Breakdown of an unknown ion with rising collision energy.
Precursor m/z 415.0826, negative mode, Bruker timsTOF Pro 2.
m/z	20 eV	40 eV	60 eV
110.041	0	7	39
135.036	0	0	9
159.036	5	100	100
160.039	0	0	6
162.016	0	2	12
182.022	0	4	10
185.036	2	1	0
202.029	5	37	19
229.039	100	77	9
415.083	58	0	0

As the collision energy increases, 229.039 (C10H5F4N2-) gives way to 159.036 (C9H4FN2-) as the dominant ion.
Q: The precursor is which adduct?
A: [M-H]-
Q: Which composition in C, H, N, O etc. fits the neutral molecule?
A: C20H12F4N4O2
Q: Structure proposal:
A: O=C(Nc1ccc(-c2cnco2)cc1)c1cnn(-c2ccc(F)cc2)c1C(F)(F)F
